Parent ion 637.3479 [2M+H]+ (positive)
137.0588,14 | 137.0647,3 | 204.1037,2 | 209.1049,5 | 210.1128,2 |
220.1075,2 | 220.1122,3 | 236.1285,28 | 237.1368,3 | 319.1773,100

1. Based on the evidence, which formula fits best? C16H22N4O3
2. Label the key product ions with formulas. 319.1773 C16H23N4O3+, 236.1285 C13H18NO3+, 137.0588 C8H9O2+
3. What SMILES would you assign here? CCc1oc(C(=O)N2CC(OC)CC2c2nncn2C)cc1C
4. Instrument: Bruker timsTOF Pro 2
5. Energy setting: 40 eV
6. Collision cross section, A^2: 239.9
